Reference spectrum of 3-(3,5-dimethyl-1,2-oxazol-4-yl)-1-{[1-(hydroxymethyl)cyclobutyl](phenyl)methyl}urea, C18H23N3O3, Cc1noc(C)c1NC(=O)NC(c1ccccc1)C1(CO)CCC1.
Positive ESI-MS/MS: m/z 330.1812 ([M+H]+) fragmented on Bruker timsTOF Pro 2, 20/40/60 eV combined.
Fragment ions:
+++ (over 30%): 91.055 [C7H7+], 129.071 [C10H9+], 156.078 [C6H10N3O2+], 157.102 [C12H13+]. ++ (5 to 30%): 72.045, 79.055 [C6H7+], 113.072 [C5H9N2O+], 115.055 [C9H7+], 128.063 [C10H8+], 141.071 [C11H9+], 142.078 [C11H10+], 174.128 [C12H16N+].
